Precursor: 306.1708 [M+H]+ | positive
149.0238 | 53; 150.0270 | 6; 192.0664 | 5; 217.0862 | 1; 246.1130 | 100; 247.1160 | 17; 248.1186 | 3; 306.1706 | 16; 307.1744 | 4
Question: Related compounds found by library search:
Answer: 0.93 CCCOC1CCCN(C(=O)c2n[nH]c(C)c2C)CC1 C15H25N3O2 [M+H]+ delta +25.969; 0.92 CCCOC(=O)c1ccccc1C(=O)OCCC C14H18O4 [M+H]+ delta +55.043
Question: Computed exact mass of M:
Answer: 305.1627
Question: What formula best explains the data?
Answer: C17H23NO4
Question: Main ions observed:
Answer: 246.1130 C14H16NO3+, 192.0664 C10H10NO3+, 149.0238 C8H5O3+
Question: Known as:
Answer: 3-(4-propoxyazepane-1-carbonyl)benzoic acid
Question: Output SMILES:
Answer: CCCOC1CCCN(C(=O)c2cccc(C(=O)O)c2)CC1
Question: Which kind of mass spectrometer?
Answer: Bruker timsTOF Pro 2
Question: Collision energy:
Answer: 20 eV
Question: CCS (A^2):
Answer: 171.5
